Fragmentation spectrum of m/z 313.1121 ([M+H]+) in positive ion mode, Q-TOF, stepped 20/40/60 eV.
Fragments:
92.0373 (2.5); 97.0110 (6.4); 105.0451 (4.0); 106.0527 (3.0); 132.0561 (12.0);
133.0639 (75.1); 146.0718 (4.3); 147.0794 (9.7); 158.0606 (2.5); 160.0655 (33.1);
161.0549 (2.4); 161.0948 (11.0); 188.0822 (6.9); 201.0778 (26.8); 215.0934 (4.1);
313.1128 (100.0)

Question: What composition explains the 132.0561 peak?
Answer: C7H6N3+
Question: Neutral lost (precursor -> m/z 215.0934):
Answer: C5H6S
Question: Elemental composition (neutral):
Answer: C16H16N4OS
Question: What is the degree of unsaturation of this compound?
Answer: 11
Question: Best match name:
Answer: N-cyclopropyl-3-methyl-N-[(thiophen-2-yl)methyl]-3H-imidazo[4,5-b]pyridine-6-carboxamide
Question: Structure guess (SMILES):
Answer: Cn1cnc2cc(C(=O)N(Cc3cccs3)C3CC3)cnc21
